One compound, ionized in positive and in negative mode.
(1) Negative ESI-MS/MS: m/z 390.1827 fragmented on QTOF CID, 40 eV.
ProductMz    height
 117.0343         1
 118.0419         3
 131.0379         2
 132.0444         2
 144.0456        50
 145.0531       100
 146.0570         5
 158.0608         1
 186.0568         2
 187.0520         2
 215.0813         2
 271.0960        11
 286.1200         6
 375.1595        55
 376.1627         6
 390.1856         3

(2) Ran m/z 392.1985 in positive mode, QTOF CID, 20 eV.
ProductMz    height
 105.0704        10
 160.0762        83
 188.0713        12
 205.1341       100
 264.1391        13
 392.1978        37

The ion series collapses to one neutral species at 391.1900 from 390.1827 as [M-H]-, 391.1912 from 392.1985 as [M+H]+.
1. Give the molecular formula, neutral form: C23H25N3O3
2. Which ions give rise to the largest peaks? from the [M-H]- precursor, 375.1595 C22H21N3O3-; 286.1200 C15H16N3O3-; 271.0960 C14H13N3O3-; 145.0531 C9H7NO-; 144.0456 C9H6NO-
3. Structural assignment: COc1ccc2[nH]cc(CC(=O)NC3CCN(Cc4ccc(C)cc4)C3=O)c2c1
